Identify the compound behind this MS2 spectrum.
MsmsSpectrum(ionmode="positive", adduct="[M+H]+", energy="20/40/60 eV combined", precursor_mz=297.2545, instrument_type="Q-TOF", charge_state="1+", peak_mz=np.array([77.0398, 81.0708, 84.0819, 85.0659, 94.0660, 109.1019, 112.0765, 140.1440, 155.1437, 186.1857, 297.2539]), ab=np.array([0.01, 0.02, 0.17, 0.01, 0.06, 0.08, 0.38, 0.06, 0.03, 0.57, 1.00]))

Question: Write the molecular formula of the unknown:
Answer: C17H32N2O2
Question: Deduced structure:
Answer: CCOC1CC(N(C)C(=O)C2CCNCC2)C1(CC)CC
